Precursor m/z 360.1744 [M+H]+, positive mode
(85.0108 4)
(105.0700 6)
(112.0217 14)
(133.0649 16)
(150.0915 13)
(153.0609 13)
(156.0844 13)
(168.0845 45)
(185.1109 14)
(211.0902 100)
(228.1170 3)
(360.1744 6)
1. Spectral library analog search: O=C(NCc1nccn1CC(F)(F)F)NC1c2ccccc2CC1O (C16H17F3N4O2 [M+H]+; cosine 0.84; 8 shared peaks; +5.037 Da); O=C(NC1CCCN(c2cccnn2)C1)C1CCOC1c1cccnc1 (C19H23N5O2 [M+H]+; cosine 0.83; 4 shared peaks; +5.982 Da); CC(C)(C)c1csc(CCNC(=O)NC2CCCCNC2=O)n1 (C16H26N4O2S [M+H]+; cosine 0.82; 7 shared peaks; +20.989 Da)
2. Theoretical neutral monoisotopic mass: 359.1667
3. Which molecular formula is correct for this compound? C19H25N3O2S
4. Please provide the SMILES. CC(C)(C)c1nc(CCNC(=O)NC2c3ccccc3CC2O)cs1
5. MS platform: Orbitrap ID-X
6. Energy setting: stepped or merged NCE 20/30/60
